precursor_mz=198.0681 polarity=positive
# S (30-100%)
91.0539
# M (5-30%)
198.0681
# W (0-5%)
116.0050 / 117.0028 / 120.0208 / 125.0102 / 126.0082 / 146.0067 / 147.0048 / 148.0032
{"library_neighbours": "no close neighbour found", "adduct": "[M+H]+", "formula": "C10H12ClNO", "fragments": "91.0539 C7H7+", "smiles": "O=C(CCCl)NCc1ccccc1", "name": "Beclamide", "instrument": "Orbitrap ID-X", "collision_energy": "NCE 20%"}
